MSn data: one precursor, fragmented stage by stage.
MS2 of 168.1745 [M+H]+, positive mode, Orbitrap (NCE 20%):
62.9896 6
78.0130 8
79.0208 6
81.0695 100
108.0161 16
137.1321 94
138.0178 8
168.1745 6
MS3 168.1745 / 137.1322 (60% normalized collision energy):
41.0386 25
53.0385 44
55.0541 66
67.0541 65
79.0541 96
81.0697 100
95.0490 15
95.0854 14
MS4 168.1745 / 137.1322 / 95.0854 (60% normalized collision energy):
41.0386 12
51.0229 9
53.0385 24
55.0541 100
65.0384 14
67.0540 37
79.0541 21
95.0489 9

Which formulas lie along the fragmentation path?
C11H22N+, minus CH5N gives C10H17+, minus C3H6 gives C7H11+
Write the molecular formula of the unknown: C11H21N. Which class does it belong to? Lipids and lipid-like molecules > Prenol lipids > Monoterpenoids. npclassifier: Terpenoids / Monoterpenoids / Camphane monoterpenoids. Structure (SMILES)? CNC1(C)C2CCC(C2)C1(C)C. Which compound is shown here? N,2,3,3-tetramethylbicyclo[2.2.1]heptan-2-amine.
